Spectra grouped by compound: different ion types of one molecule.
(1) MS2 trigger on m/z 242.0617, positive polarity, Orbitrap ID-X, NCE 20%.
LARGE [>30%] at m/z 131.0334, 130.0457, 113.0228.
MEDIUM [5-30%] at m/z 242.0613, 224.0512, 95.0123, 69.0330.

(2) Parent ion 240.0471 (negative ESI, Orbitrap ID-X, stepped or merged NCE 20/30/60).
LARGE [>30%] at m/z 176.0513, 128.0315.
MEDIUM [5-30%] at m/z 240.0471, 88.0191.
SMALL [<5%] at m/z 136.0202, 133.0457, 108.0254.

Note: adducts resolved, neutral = 241.0544 from 242.0617 as [M+H]+; 241.0544 from 240.0471 as [M-H]-.
Assigned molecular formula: C11H9F2NO3
MS2 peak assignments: from the [M+H]+ precursor, 224.0512 C11H8F2NO2+; 130.0457 C6H6F2N+; 113.0228 C5H5O3+; 95.0123 C5H3O2+; 69.0330 C4H5O+
Assigned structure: O=C(O)C1(C(=O)Nc2c(F)cccc2F)CC1
